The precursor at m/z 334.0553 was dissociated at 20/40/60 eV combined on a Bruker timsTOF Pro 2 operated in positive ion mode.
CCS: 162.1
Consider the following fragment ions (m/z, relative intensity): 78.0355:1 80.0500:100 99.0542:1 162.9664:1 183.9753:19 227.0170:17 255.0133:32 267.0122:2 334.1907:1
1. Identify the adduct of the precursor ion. [M+H]+
2. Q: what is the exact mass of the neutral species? 333.0477
3. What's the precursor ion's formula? C15H17BrN3O+
4. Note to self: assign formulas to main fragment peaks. 255.0133 C10H12BrN2O+; 227.0170 C9H12BrN2+; 183.9753 C7H7BrN+; 80.0500 C5H6N+
5. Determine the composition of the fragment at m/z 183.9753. C7H7BrN+
6. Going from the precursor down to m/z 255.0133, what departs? C5H5N
7. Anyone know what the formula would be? C15H16BrN3O
8. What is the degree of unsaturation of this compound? 9
9. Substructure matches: lactam; tertiary amine; benzene ring; piperazine; aryl bromide
10. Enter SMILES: O=C1NCCN(Cc2cc[nH]c2)C1c1ccccc1Br
